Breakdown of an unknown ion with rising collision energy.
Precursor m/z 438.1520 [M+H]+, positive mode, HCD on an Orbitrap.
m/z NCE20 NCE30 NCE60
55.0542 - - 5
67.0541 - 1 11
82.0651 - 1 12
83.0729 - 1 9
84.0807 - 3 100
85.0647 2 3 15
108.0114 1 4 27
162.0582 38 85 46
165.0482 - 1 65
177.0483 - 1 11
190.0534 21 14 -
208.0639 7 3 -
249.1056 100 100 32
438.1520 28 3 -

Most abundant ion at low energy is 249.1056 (C13H17N2OS+); at high energy it is 84.0807 (C5H10N+).
- Give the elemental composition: C20H27N3O4S2
- Structure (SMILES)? Cc1cccc2sc(N(CC3CCCO3)C(=O)C3CCN(S(C)(=O)=O)CC3)nc12
